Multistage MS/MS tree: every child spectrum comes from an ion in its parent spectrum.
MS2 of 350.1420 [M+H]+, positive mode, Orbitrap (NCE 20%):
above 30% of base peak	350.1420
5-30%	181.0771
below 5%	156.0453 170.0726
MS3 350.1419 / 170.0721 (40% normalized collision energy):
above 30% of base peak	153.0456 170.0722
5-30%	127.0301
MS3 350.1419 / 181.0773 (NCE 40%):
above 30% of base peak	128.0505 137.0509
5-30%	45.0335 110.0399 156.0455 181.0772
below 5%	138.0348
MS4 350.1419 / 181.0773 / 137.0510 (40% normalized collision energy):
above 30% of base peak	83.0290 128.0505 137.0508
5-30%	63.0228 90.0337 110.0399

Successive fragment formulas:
C16H18F2N5O2+, minus C9H9FN2O gives C7H9FN3O+
C16H18F2N5O2+, minus C7H8FN3O gives C9H10FN2O+, minus C2H4O gives C7H6FN2+
Based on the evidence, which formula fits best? C16H17F2N5O2
State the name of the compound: 5-fluoro-2-[4-(5-fluoro-4-methylpyridine-2-carbonyl)piperazin-1-yl]-6-methyl-3,4-dihydropyrimidin-4-one
SMILES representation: Cc1cc(C(=O)N2CCN(c3nc(C)c(F)c(=O)[nH]3)CC2)ncc1F
